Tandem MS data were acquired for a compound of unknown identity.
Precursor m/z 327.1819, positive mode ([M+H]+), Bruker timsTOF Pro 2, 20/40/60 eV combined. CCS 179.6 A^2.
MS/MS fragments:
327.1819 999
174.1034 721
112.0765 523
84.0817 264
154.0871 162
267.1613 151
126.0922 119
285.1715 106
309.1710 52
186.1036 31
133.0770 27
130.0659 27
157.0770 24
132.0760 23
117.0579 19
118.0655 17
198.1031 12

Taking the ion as [M+H]+, the neutral mass is 327.1819 - 1.0073 = 326.1746 Da.
There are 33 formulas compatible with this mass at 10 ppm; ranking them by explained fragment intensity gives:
C18H22N4O2 +1.1 ppm, 100%
C11H19FN10O +5.8 ppm, 100%
C16H27N2O3P -4.0 ppm, 98%
C15H23FN4O3 -2.4 ppm, 97%
Parsimony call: C18H22N4O2 (+1.1 ppm, RDBE 10) beats C11H19FN10O, which covers the fragments equally but needs more heteroatom kinds.
MS2 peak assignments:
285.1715 C16H21N4O+, loss of ketene (C2H2O)
267.1613 C16H19N4+, loss of C2H4O2
174.1034 C10H12N3+, loss of C8H11NO2
154.0871 C8H12NO2+, loss of C10H11N3
126.0922 C7H12NO+, loss of C11H11N3O
112.0765 C6H10NO+, loss of C12H13N3O
84.0817 C5H10N+, loss of C13H13N3O2; tetrahydropyridinium (piperidine type)
Substructure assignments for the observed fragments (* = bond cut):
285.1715 *N1CCCC(C(=O)Nc2cc(C)n(-c3ccccc3)n2)C1
174.1034 *Nc1cc(C)n(-c2ccccc2)n1
154.0871 *C(=O)C1CCCN(C(C)=O)C1
126.0922 *C1CCCN(C(C)=O)C1
The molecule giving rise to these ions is O=C(C)N1CCCC(C(=O)Nc2cc(C)n(-c3ccccc3)n2)C1 (C18H22N4O2).
